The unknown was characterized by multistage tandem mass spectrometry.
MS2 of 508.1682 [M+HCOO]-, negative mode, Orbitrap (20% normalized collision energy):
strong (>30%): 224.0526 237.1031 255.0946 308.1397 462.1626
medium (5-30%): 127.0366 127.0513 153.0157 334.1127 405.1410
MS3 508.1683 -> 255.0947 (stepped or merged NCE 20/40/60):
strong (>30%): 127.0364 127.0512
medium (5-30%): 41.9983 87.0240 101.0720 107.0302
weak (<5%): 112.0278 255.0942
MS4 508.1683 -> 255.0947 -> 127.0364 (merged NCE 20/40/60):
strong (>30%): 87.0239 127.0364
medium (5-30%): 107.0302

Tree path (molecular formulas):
C27H24F2N3O5- -(C15H11NO3)-> C12H13F2N2O2- -(C5H8N2O2)-> C7H5F2-
Q: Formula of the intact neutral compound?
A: C26H23F2N3O3
Q: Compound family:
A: Carboxylic acids and derivatives / Amino acids, peptides, and analogues
Q: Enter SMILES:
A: C(C)(NC(=O)Cc1cc(F)cc(F)c1)C(=O)NC1C(=O)N(C)c2ccccc2-c2ccccc21
